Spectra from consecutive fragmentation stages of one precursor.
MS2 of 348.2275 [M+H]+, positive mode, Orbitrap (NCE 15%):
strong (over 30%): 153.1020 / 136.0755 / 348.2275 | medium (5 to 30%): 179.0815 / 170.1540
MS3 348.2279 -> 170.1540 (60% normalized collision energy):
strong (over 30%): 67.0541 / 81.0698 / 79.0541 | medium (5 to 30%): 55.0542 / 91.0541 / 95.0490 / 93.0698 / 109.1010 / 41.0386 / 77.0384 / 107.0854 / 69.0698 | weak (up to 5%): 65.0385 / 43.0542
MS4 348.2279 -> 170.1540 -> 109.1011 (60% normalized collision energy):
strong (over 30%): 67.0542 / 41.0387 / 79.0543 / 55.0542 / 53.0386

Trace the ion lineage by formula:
C19H30N3O3+ -(C9H10N2O2)-> C10H20NO+ -(C2H7NO)-> C8H13+
Formula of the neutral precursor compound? C19H29N3O3. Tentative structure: Cc1ccc(CNC(=O)NC2CCC3(CCOCC3)CC2)c(=O)n1C.
